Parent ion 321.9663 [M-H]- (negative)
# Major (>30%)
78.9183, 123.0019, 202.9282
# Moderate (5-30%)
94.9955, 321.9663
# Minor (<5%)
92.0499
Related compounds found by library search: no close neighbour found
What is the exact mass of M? 322.9728
MolecularFormula: C12H10BrN3OS
Parent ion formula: C12H9BrN3OS-
For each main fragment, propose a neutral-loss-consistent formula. 202.9282 C5H4BrN2S-, 123.0019 C5H3N2S-, 94.9955 C5H3S-, 78.9183 Br-
Notable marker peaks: 78.9183 = bromide
Annotated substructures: urea, benzene ring, thiophene, aryl bromide
Can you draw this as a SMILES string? O=C(NN=Cc1ccc(Br)s1)Nc1ccccc1
Instrument: Orbitrap ID-X
CE: stepped or merged NCE 15/20/60
